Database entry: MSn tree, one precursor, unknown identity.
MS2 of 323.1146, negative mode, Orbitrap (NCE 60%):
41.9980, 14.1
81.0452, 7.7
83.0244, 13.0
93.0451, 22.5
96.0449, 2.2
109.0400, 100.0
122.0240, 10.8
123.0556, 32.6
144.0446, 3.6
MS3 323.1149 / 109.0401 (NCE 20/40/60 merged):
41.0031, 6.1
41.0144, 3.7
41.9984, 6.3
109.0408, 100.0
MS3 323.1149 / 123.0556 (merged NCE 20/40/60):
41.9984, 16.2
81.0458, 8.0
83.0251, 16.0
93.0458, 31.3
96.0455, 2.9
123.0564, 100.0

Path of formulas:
C17H15N4O3-, minus C12H10N2O2 gives C5H5N2O-
C17H15N4O3-, minus C11H8N2O2 gives C6H7N2O-
1. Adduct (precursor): [M-H]-
2. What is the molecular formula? C17H16N4O3
3. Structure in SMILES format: Cc1cc(=O)n(CC(=O)NCc2ccc(-c3ccoc3)nc2)cn1
